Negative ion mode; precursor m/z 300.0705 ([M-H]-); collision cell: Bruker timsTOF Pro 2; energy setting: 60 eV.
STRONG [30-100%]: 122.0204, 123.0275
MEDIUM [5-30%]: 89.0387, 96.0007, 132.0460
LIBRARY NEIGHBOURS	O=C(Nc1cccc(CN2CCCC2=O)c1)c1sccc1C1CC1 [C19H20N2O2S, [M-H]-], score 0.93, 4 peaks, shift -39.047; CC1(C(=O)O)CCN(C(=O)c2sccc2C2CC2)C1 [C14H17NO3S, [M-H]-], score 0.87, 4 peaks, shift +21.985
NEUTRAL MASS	301.0773
CANDIDATE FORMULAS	C11H18F3NOS2 (-1.4 ppm), C16H15NO3S (+1.7 ppm), C11H10F3N5O2 (-2.9 ppm), C10H17F2NO5S (-5.9 ppm); 45 CHNOPSFCl formulas within 10 ppm
FORMULA	C16H15NO3S
FRAGMENTS	132.0460 C8H6NO-, 123.0275 C7H7S-, 122.0204 C7H6S-, 89.0387 C7H5-
SMILES	Cc1ccc(C(=O)O)cc1NC(=O)c1sccc1C1CC1
